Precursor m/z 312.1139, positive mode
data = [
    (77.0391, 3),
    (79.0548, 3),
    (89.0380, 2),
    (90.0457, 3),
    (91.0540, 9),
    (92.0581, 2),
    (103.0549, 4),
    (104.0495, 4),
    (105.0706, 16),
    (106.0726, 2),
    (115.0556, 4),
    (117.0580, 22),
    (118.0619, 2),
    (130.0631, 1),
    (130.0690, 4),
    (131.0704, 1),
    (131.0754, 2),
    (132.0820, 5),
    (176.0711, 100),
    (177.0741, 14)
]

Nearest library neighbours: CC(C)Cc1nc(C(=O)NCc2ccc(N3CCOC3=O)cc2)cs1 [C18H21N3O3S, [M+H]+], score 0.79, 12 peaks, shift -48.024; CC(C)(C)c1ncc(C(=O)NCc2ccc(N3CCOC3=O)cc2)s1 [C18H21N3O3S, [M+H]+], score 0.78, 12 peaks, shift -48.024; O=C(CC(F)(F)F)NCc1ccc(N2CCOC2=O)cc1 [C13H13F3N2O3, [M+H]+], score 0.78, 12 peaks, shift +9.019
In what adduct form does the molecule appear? [M+H]+
Formula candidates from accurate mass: C17H14FN3O2 (-1.2 ppm), C10H11F2N9O (+3.7 ppm), C15H13F4N3 (+6.6 ppm); 40 CHNOPSFCl formulas within 10 ppm
Elemental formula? C17H14FN3O2
Annotate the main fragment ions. 176.0711 C10H10NO2+, 104.0495 C7H6N+, 91.0540 C7H7+, 77.0391 C6H5+
Signature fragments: 91.0540 = benzyl/tropylium; 77.0391 = phenyl
Equivalents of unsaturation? 12
Title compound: 2-fluoro-6-({[3-(2-oxo-1,3-oxazolidin-3-yl)phenyl]methyl}amino)benzonitrile
Output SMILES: N#Cc1c(F)cccc1NCc1cccc(N2CCOC2=O)c1
MS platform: Bruker timsTOF Pro 2
Energy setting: 20/40/60 eV combined
CCS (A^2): 164.3
